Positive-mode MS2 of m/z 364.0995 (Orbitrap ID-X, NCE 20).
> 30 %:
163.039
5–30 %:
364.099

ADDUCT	[M+H-H2O]+
NEUTRAL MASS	381.1035
CANDIDATE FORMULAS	C21H19NO4S (-1.8 ppm), C15H24ClNO6S (+3.9 ppm), C14H24NO7PS (+4.4 ppm); 72 CHNOPSFCl formulas within 5 ppm
FORMULA	C21H19NO4S
PRECURSOR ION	C21H18NO3S+
FRAGMENTS	163.039 C9H7O3+
SMILES	O=C(NCC(O)c1ccc(-c2cccs2)cc1)c1cccc2c1OCCO2
